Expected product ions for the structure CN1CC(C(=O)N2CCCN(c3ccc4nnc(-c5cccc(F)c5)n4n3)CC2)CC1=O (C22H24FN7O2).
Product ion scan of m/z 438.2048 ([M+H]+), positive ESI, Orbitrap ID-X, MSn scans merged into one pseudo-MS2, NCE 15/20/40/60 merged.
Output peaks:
strong (>30%): 438.204
medium (5-30%): 44.049 98.060 313.157 367.168
weak (<5%): 70.065 215.073 242.084 256.099 270.115
